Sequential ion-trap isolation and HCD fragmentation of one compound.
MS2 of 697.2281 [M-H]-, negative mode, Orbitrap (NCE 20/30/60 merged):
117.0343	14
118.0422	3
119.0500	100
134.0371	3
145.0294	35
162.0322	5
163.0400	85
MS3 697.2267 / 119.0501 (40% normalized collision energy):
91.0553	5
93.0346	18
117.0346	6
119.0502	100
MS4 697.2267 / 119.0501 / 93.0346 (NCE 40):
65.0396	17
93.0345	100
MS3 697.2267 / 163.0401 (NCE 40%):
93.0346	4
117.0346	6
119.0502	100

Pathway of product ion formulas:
C39H37O12-, minus C31H30O11 gives C8H7O-, minus C2H2 gives C6H5O-
C39H37O12-, minus C30H30O9 gives C9H7O3-
{"formula": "C39H38O12", "class": "Lignans, neolignans and related compounds", "smiles": "COc1cc(C(O)C(COC(=O)C=Cc2ccc(O)cc2)Oc2c(OC)cc(C=CCOC(=O)C=Cc3ccc(O)cc3)cc2OC)ccc1O", "name": "Dadahol A", "reported_from": "Artocarpus lacucha, Artocarpus dadah"}
